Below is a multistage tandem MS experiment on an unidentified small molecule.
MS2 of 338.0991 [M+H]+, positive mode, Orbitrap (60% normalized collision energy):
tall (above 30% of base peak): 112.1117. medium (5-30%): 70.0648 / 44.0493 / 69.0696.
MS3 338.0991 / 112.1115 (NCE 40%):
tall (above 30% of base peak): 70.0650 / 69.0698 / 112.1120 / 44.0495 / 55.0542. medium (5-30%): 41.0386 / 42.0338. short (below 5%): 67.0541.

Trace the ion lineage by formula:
C15H20N3O2S2+, minus C8H6N2O2S2 gives C7H14N+
Based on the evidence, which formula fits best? C15H19N3O2S2. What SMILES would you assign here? CC1CCN(Cc2nnc(SCC(=O)c3cccs3)o2)CC1.
